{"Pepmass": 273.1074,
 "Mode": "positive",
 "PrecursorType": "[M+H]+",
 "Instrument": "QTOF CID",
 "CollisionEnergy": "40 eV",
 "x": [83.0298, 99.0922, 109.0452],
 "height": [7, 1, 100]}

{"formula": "C12H17FN2O2S", "smiles": "CN(C)C1CN(S(=O)(=O)Cc2cccc(F)c2)C1", "name": "1-[(3-fluorophenyl)methanesulfonyl]-N,N-dimethylazetidin-3-amine"}
